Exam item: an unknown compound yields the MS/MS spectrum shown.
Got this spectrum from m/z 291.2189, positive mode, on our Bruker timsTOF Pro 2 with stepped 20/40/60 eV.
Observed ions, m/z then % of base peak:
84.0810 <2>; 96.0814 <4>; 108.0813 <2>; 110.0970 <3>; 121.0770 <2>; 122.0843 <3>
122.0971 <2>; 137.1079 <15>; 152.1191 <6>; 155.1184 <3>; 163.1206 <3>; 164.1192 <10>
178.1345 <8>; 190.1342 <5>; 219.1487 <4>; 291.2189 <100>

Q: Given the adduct [M+H]+, what is the neutral mass? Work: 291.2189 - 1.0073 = 290.2116 Da.
Tolerance 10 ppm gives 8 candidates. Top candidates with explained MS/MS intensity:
C13H27FN4O2 -0.6 ppm, 17%
C14H31N2O2P -2.4 ppm, 17%
C16H26N4O +3.3 ppm, 91%
C9H23FN10 +8.6 ppm, 75%
Taking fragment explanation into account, C16H26N4O ranks highest (+3.3 ppm; RDBE 6).
Interpretation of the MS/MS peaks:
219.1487 C13H19N2O+, loss of C3H8N2
190.1342 C11H16N3+, loss of C5H11NO
178.1345 C10H16N3+, loss of C6H11NO
164.1192 C9H14N3+, loss of C7H13NO
152.1191 C8H14N3+, loss of C8H13NO
137.1079 C8H13N2+, loss of C8H14N2O
96.0814 C6H10N+, loss of C10H17N3O
The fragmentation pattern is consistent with CCc1cc(N2CC3CCCN3CC2CO)nc(CC)n1, formula C16H26N4O.
